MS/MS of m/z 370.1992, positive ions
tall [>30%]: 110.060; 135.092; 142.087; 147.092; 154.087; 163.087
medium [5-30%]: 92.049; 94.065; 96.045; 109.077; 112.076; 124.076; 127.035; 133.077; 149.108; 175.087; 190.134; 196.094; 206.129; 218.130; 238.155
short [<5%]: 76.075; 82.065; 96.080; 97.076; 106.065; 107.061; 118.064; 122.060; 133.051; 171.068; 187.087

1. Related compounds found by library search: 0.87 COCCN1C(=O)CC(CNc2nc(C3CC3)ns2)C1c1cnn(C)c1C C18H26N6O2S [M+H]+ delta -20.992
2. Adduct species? [M+H]+
3. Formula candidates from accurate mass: C15H32NO7P (+0.8 ppm), C12H29Cl2N9 (-1.0 ppm), C18H23N7O2 (+1.6 ppm), C14H29ClFN5O3 (-6.4 ppm), C12H28ClN7O4 (+7.6 ppm); 48 CHNOPSFCl formulas within 10 ppm
4. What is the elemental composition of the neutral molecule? C18H23N7O2
5. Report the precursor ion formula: C18H24N7O2+
6. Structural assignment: COCCN1C(=O)CC(CNc2cnc(C#N)cn2)C1c1cnn(C)c1C
7. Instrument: Bruker timsTOF Pro 2
8. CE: 40 eV
9. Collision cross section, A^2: 191.9
